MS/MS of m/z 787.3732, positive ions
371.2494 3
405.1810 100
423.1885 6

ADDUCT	[2M+Na]+
NEUTRAL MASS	382.1926
FORMULA	C19H30N2O4S
INSTRUMENT	Bruker timsTOF Pro 2
COLLISION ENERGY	20/40/60 eV combined
CCS	292.5
